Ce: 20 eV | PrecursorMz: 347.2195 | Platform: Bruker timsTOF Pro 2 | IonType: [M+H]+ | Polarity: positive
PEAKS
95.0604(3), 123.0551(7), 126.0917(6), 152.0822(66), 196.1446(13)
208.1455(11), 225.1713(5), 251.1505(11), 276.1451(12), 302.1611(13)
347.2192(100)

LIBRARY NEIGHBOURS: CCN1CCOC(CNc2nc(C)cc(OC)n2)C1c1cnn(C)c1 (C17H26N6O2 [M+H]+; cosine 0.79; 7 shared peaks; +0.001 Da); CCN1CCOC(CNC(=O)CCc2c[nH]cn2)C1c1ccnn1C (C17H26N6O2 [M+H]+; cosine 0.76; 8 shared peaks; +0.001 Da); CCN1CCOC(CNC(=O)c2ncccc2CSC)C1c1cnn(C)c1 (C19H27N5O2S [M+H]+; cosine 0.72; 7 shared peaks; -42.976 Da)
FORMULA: C17H26N6O2
PRECURSOR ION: C17H27N6O2+
SMILES: CCN1CCOC(CNC(=O)Cc2nc[nH]c2C)C1c1ccnn1C
